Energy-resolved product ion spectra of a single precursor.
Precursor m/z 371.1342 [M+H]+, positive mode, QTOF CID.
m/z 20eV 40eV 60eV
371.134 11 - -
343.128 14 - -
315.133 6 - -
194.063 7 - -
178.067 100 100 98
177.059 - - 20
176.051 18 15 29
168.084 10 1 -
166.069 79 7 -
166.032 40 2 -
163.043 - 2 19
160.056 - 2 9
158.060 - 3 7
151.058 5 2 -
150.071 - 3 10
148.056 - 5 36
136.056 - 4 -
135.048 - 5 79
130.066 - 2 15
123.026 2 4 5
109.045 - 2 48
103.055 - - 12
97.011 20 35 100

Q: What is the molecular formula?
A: C19H19FN4OS
Q: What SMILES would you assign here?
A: Cc1cc(F)ccc1-n1cc(C(=O)N2CCC(c3ccsc3)CC2)nn1
